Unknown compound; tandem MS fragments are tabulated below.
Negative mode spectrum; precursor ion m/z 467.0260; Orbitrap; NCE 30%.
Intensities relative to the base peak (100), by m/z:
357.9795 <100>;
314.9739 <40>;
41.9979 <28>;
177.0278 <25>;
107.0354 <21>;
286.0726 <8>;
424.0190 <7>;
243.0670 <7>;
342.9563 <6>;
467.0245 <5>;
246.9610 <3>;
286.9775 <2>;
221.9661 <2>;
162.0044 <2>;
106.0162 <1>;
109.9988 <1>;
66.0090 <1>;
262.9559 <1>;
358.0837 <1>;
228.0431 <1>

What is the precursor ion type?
[M-H]-
PRECURSOR_FORMULA:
C20H13BrFN6O2-
Give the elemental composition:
C20H14BrFN6O2
Structural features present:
benzene ring; imidazole; pyrimidine; aryl fluoride; aryl bromide
In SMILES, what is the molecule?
Cn1c(=O)[nH]c(=O)c2c1n1c(-c3ccc(Br)cc3)nnc1n2Cc1ccc(F)cc1
